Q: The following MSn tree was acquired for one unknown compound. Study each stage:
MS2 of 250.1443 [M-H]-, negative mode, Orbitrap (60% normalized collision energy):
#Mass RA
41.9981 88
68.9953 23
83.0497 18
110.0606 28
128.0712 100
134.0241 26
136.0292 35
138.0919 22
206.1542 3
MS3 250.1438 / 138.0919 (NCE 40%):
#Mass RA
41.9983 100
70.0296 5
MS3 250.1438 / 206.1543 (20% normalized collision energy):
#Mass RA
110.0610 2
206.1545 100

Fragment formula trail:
C14H20NO3-, minus C6H8O2 gives C8H12NO-
C14H20NO3-, minus CO2 gives C13H20NO-
Best-fit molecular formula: C14H21NO3
What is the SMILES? O=C(NC1(C(=O)O)CCCC1)C1CC12CCCC2
